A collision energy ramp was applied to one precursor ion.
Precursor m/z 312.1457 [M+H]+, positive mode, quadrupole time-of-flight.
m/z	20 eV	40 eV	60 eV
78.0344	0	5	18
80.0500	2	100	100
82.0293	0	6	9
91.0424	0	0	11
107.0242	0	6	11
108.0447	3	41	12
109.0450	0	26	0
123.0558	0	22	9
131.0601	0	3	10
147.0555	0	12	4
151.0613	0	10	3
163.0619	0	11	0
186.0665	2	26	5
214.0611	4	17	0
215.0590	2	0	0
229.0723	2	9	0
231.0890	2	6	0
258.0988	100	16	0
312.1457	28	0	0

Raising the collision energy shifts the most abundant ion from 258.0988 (C12H12N5O2+) to 80.0500 (C5H6N+).
{"fragments": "258.0988 C12H12N5O2+, 163.0619 C7H7N4O+, 151.0613 C6H7N4O+, 147.0555 C8H7N2O+, 131.0601 C8H7N2+, 123.0558 C6H7N2O+, 108.0447 C6H6NO+, 91.0424 C6H5N+", "formula": "C16H17N5O2", "smiles": "Cc1noc2ncnc(NCc3ccnc(OCC4CC4)c3)c12"}
